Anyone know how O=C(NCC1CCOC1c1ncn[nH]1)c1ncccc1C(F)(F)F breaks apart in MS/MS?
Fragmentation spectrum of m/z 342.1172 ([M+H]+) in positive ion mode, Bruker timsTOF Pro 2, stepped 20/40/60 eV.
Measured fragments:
Major, 30-100%: 122.0717 [C6H8N3+] 140.0822 [C6H10N3O+] 146.0215 [C6H3F3N+] 152.0821 [C7H10N3O+] 174.0163 [C7H3F3NO+] 342.1177 [C14H15F3N5O2+] | Moderate, 5-30%: 83.0494 [C5H7O+] 95.0609 [C5H7N2+] 124.0873 [C6H10N3+] 134.0716 [C7H8N3+] 203.0429 [C8H6F3N2O+] | Minor, 0-5%: 78.0344 [C5H4N+] 82.0406 110.0717 [C5H8N3+] 126.0156 324.1072 [C14H13F3N5O+]
